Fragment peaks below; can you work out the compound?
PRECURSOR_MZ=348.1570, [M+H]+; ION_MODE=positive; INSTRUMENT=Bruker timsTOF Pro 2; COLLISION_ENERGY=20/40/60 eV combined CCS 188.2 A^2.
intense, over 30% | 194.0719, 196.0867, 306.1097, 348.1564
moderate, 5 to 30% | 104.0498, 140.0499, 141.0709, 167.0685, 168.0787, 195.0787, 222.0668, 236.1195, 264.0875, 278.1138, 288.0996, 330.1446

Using [M+H]+, the arithmetic 348.1570 - 1.0073 gives 347.1497 Da for M.
Mass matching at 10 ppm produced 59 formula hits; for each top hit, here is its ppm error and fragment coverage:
C18H17N7O +0.8 ppm, 97%
C10H21N9O3S +2.6 ppm, 97%
C16H27FNO2PS +3.8 ppm, 86%
C16H22N5O2P -4.0 ppm, 87%
Parsimony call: C18H17N7O (+0.8 ppm, RDBE 14) beats C10H21N9O3S, which covers the fragments equally but needs more heteroatom kinds.
Can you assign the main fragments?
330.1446 C18H16N7+, loss of water (H2O)
306.1097 C15H12N7O+, loss of propene (C3H6)
288.0996 C15H10N7+, loss of C3H8O
236.1195 C15H14N3+, loss of C3H4N4O
222.0668 C13H8N3O+, loss of C5H10N4
196.0867 C12H10N3+, loss of C6H8N4O
194.0719 C12H8N3+, loss of C6H10N4O
Parts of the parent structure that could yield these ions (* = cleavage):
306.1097 *n1ncc2c(C(=O)Nc3nnc[nH]3)cc(-c3ccccc3)nc21
236.1195 *c1cc(-c2ccccc2)nc2c1cnn2C(C)C
222.0668 *C(=O)c1cc(-c2ccccc2)nc2c1cnn2*
196.0867 *c1cc(-c2ccccc2)nc2c1cnn2*
The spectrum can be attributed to 6-phenyl-1-(propan-2-yl)-N-(4H-1,2,4-triazol-3-yl)-1H-pyrazolo[3,4-b]pyridine-4-carboxamide, C18H17N7O, n1c(-c2ccccc2)cc(C(=O)Nc2nnc[nH]2)c2cnn(C(C)C)c12.
